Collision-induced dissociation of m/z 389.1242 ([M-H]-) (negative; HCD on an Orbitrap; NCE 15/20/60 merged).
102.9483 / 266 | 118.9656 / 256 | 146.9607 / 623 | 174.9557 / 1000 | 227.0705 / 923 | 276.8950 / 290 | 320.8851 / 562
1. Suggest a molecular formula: C20H22O8
2. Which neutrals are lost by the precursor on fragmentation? C6H10O5 (an anhydrohexose) to 227.0705
3. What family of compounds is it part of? Stilbenes / Stilbene glycosides
4. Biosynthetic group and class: Shikimates and Phenylpropanoids / Stilbenoids / Monomeric stilbenes
5. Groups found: phenol, alcohol, glycoside, benzene ring
6. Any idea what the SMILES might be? OCC1OC(Oc2cc(O)cc(C=Cc3ccc(O)cc3)c2)C(O)C(O)C1O
7. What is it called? Resveratrol 3-Glucoside
8. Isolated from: Vitis vinifera, Picea sitchensis, among others
